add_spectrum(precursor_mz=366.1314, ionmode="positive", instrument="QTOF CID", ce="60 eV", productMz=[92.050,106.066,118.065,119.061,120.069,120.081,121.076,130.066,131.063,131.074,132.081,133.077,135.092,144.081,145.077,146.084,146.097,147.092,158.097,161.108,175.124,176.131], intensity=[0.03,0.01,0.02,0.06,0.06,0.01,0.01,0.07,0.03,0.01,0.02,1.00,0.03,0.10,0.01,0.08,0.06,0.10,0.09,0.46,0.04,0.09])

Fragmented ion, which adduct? [M+H]+. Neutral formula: C17H23N3O2S2. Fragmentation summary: 161.108 C10H13N2+; 147.092 C9H11N2+; 133.077 C8H9N2+. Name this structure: 1-{[2-(methanesulfonylmethyl)-1,3-thiazol-4-yl]methyl}-2,5-dimethyl-2,3,4,5-tetrahydro-1H-1,5-benzodiazepine. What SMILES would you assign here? O=S(C)(=O)Cc1nc(CN2c3ccccc3N(C)CCC2C)cs1.
